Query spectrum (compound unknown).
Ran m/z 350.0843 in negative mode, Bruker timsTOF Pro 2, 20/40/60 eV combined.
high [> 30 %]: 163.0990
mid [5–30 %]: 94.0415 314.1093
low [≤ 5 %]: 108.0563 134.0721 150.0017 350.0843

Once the [M-H]- adduct is accounted for, M = 350.0843 + 1.0073 = 351.0916 Da.
Taking C15H18ClN5OS from the 101 candidates at 10 ppm (-1.4 ppm error, RDBE 9).
Fragments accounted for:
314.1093 C15H16N5OS-, loss of hydrogen chloride (ClH)
163.0990 C8H11N4-, loss of C7H6ClNOS
94.0415 C4H4N3-, loss of C11H13ClN2OS
Bond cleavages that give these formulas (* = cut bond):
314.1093 *c1ccc(CCNC(=O)N2CCN(c3cnccn3)CC2)s1
163.0990 *N1CCN(c2cnccn2)CC1
94.0415 *N(*)c1cnccn1
Identification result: N-[2-(5-chlorothiophen-2-yl)ethyl]-4-(pyrazin-2-yl)piperazine-1-carboxamide (C15H18ClN5OS) with SMILES O=C(NCCc1ccc(Cl)s1)N1CCN(c2cnccn2)CC1.
